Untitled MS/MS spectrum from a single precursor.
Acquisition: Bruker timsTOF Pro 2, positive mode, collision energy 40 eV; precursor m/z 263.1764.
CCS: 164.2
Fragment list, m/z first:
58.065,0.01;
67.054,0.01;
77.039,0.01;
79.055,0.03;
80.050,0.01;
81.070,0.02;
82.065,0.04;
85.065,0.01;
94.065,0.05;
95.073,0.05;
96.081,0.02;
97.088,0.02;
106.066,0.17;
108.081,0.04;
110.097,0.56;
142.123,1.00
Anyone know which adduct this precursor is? [M+H]+
Which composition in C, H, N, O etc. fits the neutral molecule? C15H22N2O2
SMILES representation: COCC1CCCN(CC(=O)Nc2ccccc2)C1
